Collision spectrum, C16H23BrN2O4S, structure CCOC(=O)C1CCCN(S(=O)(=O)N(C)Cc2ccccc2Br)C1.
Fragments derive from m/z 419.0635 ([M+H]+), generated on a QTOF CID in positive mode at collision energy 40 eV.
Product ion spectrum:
strong (>30%): 164.0382 168.9656
medium (5-30%): 192.0686
weak (<5%): 84.0815 89.0386 90.0471 156.1025 192.0339
